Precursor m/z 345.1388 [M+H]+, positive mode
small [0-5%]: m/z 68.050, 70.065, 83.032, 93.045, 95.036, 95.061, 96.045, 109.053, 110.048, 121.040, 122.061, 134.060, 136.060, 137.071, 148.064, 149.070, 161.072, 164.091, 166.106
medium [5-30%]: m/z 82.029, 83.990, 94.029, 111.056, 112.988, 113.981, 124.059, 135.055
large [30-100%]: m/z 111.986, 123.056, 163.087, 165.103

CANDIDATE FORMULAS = C17H20N4O2S (+2.4 ppm), C16H22ClFN2O3 (+3.6 ppm), C9H24N6O4S2 (+4.3 ppm), C12H21ClN8S (+4.9 ppm), C13H22F2O8 (+9.4 ppm); 72 CHNOPSFCl formulas within 10 ppm
FORMULA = C17H20N4O2S
PRECURSOR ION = C17H21N4O2S+
SMILES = O=C(c1cscn1)N1CCC(Oc2cccnc2N2CCCC2)C1
INSTRUMENT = Bruker timsTOF Pro 2
COLLISION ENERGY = 60 eV
CCS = 172.2
